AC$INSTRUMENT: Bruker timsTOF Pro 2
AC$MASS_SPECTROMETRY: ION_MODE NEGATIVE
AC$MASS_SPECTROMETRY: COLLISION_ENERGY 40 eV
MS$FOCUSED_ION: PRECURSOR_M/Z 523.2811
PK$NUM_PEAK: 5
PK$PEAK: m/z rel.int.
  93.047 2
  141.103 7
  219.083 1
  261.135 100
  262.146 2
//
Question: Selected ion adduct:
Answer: [2M-H]-
Question: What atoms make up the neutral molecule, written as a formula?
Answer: C13H18N4O2
Question: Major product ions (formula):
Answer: 261.135 C13H17N4O2-; 141.103 C7H13N2O-
Question: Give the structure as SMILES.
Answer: CC(C)C1C(=O)NCCN1C(=O)Nc1ccncc1
